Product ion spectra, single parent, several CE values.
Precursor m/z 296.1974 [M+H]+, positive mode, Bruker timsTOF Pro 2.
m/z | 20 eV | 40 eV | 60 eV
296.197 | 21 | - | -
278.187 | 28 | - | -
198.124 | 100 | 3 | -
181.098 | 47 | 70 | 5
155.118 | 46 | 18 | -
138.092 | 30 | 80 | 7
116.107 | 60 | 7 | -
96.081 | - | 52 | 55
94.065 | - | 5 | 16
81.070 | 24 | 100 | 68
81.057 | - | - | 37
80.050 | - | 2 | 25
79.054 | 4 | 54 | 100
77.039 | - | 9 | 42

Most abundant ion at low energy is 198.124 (C9H16N3O2+); at high energy it is 79.054 (C6H7+).
{"fragments": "278.187 C15H24N3O2+, 198.124 C9H16N3O2+, 181.098 C9H13N2O2+, 155.118 C8H15N2O+, 138.092 C8H12NO+, 116.107 C6H14NO+, 96.081 C6H10N+, 94.065 C6H8N+", "formula": "C15H25N3O3", "name": "1-[2-(3,5-dimethyl-1,2-oxazol-4-yl)propyl]-3-[1-(2-hydroxyethyl)cyclobutyl]urea", "smiles": "C(O)CC1(NC(=O)NCC(C)c2c(C)noc2C)CCC1"}
